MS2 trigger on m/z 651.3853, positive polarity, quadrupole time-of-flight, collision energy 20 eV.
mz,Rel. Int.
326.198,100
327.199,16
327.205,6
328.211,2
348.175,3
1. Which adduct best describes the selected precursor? [2M+H]+
2. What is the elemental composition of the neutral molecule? C18H23N5O
3. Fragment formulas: 326.198 C18H24N5O+
